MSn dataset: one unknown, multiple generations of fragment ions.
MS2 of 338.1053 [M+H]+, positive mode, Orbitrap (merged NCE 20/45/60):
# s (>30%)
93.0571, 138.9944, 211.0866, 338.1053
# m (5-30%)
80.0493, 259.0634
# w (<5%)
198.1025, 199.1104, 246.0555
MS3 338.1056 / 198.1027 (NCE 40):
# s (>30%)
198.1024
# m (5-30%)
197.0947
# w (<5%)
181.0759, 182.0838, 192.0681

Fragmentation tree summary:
C19H17ClN3O+, minus C7H5ClO gives C12H12N3+
Question: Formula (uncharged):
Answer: C19H16ClN3O
Question: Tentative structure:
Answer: O=C(Nc1cccc(NCc2ccncc2)c1)c1ccccc1Cl
Question: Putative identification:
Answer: 2-chloro-N-{3-[(4-pyridinylmethyl)amino]phenyl}benzamide
